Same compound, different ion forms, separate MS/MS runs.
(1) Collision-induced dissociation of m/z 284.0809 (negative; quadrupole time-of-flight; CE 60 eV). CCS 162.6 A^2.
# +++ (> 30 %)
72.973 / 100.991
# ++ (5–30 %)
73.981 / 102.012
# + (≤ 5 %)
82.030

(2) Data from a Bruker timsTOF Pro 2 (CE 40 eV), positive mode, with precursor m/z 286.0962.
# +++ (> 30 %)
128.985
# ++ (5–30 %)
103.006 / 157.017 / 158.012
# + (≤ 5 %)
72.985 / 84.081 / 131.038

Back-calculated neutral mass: 285.0882 from 284.0809 as [M-H]-, 285.0889 from 286.0962 as [M+H]+.
Q: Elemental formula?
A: C12H16ClN3O3
Q: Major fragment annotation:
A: from the [M-H]- precursor, 100.991 C3H2ClN2-
Q: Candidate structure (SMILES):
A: CCn1ncc(Cl)c1C(=O)N(CC(=O)O)C1CCC1
